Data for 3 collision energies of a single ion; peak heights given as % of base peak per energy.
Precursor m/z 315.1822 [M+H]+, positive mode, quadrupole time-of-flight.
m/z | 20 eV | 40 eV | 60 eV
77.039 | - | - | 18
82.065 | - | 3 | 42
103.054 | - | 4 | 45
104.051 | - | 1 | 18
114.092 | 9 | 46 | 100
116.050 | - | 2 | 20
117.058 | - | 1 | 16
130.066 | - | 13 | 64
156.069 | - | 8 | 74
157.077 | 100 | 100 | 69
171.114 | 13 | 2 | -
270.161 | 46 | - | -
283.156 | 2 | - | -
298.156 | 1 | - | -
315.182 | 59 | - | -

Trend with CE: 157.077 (C10H9N2+) dominant early, 114.092 (C6H12NO+) dominant late.
Q: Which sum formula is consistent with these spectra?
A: C17H22N4O2
Q: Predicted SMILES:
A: COCC1(C(N)=O)CCCN1Cc1nccn1-c1ccccc1
